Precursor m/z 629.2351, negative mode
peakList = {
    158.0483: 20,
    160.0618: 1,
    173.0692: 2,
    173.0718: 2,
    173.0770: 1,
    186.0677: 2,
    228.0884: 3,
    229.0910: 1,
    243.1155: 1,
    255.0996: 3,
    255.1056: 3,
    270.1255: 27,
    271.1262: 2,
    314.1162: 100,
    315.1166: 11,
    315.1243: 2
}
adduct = [2M-H]-
neutral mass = 315.1219
formula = C16H17N3O4
fragments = 314.1162 C16H16N3O4-, 270.1255 C15H16N3O2-
smiles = COc1ccc(-n2ccc(CNC(=O)C3CC3C(=O)O)n2)cc1
instrument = Bruker timsTOF Pro 2
collision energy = stepped 20/40/60 eV
ccs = 239.3
